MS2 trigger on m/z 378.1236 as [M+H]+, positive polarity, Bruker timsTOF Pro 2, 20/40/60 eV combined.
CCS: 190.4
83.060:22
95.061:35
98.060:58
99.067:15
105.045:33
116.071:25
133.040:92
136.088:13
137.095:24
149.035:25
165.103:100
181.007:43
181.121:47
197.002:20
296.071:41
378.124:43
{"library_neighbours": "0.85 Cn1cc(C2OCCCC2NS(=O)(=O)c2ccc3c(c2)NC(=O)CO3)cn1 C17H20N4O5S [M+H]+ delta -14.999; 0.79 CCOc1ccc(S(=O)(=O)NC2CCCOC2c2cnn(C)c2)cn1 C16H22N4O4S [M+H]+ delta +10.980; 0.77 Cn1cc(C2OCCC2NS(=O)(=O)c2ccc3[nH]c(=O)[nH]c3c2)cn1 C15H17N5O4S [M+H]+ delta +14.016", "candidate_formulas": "C16H19N5O4S (+1.5 ppm), C11H19F4N5O3S (+4.9 ppm), C9H19F3N7O4P (-6.6 ppm), C14H29Cl2NO4S (-8.3 ppm); 116 CHNOPSFCl formulas within 10 ppm", "formula": "C16H19N5O4S", "fragments": "296.071 C12H14N3O4S+; 181.007 C7H5N2O2S+; 165.103 C9H13N2O+; 133.040 C7H5N2O+; 98.060 C5H8NO+", "smiles": "Cn1cc(C2OCCCC2NS(=O)(=O)c2ccc3[nH]c(=O)[nH]c3c2)cn1"}
